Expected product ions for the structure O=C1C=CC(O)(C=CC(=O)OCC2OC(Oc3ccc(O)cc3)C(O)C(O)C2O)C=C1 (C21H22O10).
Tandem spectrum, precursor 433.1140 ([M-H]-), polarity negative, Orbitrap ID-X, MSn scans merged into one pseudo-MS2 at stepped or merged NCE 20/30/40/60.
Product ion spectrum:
mz=107.050 int=3 <C7H7O-> | mz=108.022 int=69 <C6H4O2-> | mz=109.029 int=100 <C6H5O2-> | mz=117.035 int=7 <C8H5O-> | mz=133.029 int=9 <C8H5O2-> | mz=134.037 int=4 <C8H6O2-> | mz=135.045 int=15 <C8H7O2-> | mz=151.040 int=3 <C8H7O3-> | mz=161.024 int=31 <C9H5O3-> | mz=179.035 int=32 <C9H7O4-> | mz=323.075 int=7 | mz=433.112 int=4
